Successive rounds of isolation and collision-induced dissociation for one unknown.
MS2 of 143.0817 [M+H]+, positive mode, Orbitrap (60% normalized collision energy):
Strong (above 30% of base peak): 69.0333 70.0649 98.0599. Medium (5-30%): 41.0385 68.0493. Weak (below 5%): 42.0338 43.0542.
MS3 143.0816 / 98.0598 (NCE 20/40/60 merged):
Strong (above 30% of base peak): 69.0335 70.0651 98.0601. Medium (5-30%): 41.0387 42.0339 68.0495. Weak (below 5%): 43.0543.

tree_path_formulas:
C6H11N2O2+, minus CH3NO gives C5H8NO+
Elemental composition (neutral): C6H10N2O2
Chemical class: Carboxylic acids and derivatives / Amino acids, peptides, and analogues
Assigned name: piracetam
Elucidated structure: NC(=O)CN1CCCC1=O
